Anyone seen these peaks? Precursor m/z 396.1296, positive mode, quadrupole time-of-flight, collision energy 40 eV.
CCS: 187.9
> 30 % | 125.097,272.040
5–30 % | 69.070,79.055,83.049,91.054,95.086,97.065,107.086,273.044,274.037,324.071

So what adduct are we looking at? [M+H]+. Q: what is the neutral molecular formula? C19H20ClF2N3O2. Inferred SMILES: CN(c1cnn(-c2ccc(F)cc2F)c(=O)c1Cl)C1C2CCOC2C1(C)C.
